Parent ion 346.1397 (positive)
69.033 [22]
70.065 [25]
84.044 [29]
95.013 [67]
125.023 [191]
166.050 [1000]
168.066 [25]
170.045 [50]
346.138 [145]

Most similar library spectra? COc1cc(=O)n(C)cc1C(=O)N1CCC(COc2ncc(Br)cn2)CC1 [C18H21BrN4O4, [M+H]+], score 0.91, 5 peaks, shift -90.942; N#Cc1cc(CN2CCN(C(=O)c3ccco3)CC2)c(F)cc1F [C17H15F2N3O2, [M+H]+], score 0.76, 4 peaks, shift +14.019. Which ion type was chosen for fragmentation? [M+H]+. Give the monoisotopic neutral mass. 345.1325. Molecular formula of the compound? C17H19N3O5. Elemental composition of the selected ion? C17H20N3O5+. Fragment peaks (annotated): 166.050 C8H8NO3+; 95.013 C5H3O2+. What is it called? 5-(4-(furan-2-carbonyl)piperazine-1-carbonyl)-4-methoxy-1-methylpyridin-2(1H)-one. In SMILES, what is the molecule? COc1cc(=O)n(C)cc1C(=O)N1CCN(C(=O)c2ccco2)CC1. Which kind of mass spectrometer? Orbitrap ID-X. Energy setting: stepped or merged NCE 20/30/60.
